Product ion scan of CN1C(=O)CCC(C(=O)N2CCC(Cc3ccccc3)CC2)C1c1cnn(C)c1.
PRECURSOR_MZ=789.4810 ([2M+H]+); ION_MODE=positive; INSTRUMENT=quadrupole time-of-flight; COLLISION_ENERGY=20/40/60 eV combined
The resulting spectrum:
Large (above 30% of base peak): 220.1085; 395.2449
Medium (5-30%): 176.1444; 178.0977; 364.2026
Small (below 5%): 189.0661; 192.1137
Collision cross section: 286.4
